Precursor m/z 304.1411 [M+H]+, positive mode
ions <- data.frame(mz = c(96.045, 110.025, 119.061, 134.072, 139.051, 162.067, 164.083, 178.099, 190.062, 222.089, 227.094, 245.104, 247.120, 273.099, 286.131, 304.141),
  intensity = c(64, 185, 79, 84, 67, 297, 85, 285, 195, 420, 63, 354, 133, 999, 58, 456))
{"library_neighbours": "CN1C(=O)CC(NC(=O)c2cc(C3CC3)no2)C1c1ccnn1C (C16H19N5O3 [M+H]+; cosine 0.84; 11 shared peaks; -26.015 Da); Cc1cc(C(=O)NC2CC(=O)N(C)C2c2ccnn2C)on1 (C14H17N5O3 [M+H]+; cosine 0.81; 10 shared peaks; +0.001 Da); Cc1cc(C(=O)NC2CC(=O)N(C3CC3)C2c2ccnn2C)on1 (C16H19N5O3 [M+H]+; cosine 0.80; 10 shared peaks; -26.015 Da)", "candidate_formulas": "C14H17N5O3 (+2.3 ppm), C13H21NO7 (+6.7 ppm), C9H23FN3O5P (-7.0 ppm), C14H20ClF2N3 (+8.1 ppm), C8H22ClN5O5 (+9.5 ppm); 29 CHNOPSFCl formulas within 10 ppm", "formula": "C14H17N5O3", "fragments": "273.099 C13H13N4O3+, 245.104 C12H13N4O2+, 222.089 C10H12N3O3+, 178.099 C9H12N3O+, 162.067 C8H8N3O+", "smiles": "Cc1cc(C(=O)NC2CC(=O)N(C)C2c2ccnn2C)no1", "instrument": "Bruker timsTOF Pro 2", "collision_energy": "stepped 20/40/60 eV", "ccs": "175.9"}
